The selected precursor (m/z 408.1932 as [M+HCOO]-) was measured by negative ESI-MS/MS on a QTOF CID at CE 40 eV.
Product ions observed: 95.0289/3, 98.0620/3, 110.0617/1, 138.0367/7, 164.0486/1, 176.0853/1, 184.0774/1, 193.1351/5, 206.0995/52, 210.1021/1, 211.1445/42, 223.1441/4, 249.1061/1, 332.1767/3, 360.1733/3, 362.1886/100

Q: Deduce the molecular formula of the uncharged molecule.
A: C19H26FN3O3
Q: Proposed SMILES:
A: O1CCN(CCNC(=O)C2CCCN(C(=O)c3ccc(F)cc3)C2)CC1
